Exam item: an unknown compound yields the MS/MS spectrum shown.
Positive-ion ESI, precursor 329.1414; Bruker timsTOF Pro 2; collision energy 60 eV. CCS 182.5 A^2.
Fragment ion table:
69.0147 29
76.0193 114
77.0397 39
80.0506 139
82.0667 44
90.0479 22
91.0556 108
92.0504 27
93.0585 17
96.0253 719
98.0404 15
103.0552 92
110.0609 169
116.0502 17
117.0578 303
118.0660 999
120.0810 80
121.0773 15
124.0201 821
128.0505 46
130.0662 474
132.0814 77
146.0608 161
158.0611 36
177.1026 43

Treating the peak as [M+H]+ leaves a neutral of 329.1414 - 1.0073 = 328.1341 Da.
Accurate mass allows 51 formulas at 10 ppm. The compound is C17H17FN4O2 (+1.7 ppm, 11 rings plus double bonds).
Here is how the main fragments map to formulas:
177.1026 C10H13N2O+, loss of C7H5FN2O
124.0201 C6H3FNO+, loss of C11H15N3O
120.0810 C8H10N+, loss of C9H8FN3O2
96.0253 C5H3FN+, loss of C12H15N3O2
82.0667 C5H8N+, loss of C12H10FN3O2
Annotation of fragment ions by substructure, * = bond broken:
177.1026 *C1CC(=O)N(C)C1c1cccnc1
124.0201 *C(=O)c1ccncc1F
96.0253 *c1ccncc1F
Matched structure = 3-fluoro-N-{[(2R,3S)-1-methyl-5-oxo-2-(pyridin-3-yl)pyrrolidin-3-yl]methyl}pyridine-4-carboxamide, C17H17FN4O2, CN1C(=O)CC(CNC(=O)c2ccncc2F)C1c1cccnc1
